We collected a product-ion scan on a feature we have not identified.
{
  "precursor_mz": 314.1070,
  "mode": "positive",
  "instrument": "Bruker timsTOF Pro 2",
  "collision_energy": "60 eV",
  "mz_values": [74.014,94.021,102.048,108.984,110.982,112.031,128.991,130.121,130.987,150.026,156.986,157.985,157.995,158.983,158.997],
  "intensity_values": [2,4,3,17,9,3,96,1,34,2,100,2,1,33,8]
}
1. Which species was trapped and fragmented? [M+H]+
2. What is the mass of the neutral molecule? 313.0993
3. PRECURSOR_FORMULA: C14H18ClFN3O2+
4. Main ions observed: 156.986 C7H3ClFO+, 128.991 C6H3ClF+, 108.984 C6H2Cl+, 94.021 C6H3F+
5. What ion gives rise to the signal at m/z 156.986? C7H3ClFO+
6. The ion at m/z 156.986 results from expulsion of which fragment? C7H15N3O
7. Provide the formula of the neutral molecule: C14H17ClFN3O2
8. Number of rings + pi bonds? 7
9. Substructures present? amide, urea, benzene ring, piperazine, aryl fluoride, aryl chloride
10. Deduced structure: CCNC(=O)N1CCN(C(=O)c2cc(Cl)ccc2F)CC1
